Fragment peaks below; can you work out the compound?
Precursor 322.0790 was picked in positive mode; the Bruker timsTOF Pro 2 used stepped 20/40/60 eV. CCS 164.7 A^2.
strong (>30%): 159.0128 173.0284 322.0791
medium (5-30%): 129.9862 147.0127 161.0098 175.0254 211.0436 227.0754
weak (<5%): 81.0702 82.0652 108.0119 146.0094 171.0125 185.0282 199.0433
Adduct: [M+H]+
Neutral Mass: 321.0714
Precursor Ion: C12H18ClFN3O2S+
Fragments: 227.0754 C11H13ClFN2+; 211.0436 C10H9ClFN2+; 199.0433 C9H9ClFN2+; 185.0282 C8H7ClFN2+; 173.0284 C7H7ClFN2+; 159.0128 C6H5ClFN2+; 147.0127 C5H5ClFN2+; 129.9862 C5H2ClFN+
Formula: C12H17ClFN3O2S
Rdbe: 5
Groups: sulfonamide, pyridine, piperidine, aryl fluoride, aryl chloride
Smiles: CS(=O)(=O)NCC1CCCN(c2ncc(Cl)cc2F)C1
Name: N-{[1-(5-chloro-3-fluoropyridin-2-yl)piperidin-3-yl]methyl}methanesulfonamide
